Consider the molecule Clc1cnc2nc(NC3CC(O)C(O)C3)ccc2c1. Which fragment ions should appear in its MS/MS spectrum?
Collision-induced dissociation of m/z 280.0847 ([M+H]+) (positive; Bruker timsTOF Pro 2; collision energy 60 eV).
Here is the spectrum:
+++ 30-100%: 163.007 [C8H4ClN2+]. ++ 5-30%: 100.018; 127.030; 135.995; 180.033 [C8H7ClN3+]. + 0-5%: 118.053.
Ion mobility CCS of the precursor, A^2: 164.7
